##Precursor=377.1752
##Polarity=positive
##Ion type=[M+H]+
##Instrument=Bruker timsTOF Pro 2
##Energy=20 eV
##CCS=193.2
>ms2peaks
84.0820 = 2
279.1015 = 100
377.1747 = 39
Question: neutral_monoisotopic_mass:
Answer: 376.1666
Question: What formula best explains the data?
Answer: C19H25ClN4O2
Question: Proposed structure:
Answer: CCC(CC)C(=O)N1CCC(NC(=O)c2n[nH]c3ccc(Cl)cc23)CC1
